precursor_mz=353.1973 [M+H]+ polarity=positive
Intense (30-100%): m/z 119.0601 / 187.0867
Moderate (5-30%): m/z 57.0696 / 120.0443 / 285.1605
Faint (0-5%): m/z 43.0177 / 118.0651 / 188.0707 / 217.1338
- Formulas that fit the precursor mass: C20H24N4O2 (+0.3 ppm), C12H25F5N4O2 (+0.7 ppm), C17H33FO2S2 (-1.6 ppm), C17H28ClF3N2 (+2.0 ppm), C10H25FN10OS (-4.9 ppm); 22 CHNOPSFCl formulas within 5 ppm
- Neutral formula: C20H24N4O2
- Connectivity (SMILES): Cc1oc(-c2ccc(NC(=O)CC(C)(C)C)cc2)nc1Cn1cccn1
- What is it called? 3,3-DIMETHYL-N-(4-{5-METHYL-4-[(1H-PYRAZOL-1-YL)METHYL]-1,3-OXAZOL-2-YL}PHENYL)BUTANAMIDE
- Which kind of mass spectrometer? Orbitrap ID-X
- Which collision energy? NCE 60
